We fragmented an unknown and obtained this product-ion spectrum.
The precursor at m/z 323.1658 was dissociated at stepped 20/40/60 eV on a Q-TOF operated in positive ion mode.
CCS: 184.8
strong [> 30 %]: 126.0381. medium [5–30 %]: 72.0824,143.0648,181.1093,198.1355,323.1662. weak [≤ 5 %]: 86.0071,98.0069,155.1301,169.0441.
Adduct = [M+H]+
Formula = C14H22N6OS
Smiles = CN(C)CCn1cc(NC(=O)NC(C)(C)c2nccs2)cn1
